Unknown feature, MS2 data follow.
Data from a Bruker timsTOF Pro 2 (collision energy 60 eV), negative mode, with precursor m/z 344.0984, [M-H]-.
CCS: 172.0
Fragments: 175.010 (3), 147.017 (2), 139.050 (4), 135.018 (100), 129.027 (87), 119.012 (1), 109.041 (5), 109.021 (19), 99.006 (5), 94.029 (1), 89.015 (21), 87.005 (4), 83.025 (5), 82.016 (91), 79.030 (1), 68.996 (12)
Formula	C13H14F3N5O3
Smiles	O=C(Cn1ccc(C(F)(F)F)n1)NC1COCC1Oc1cn[nH]c1
Name	N-[(3S,4S)-4-(1H-pyrazol-4-yloxy)oxolan-3-yl]-2-[3-(trifluoromethyl)-1H-pyrazol-1-yl]acetamide
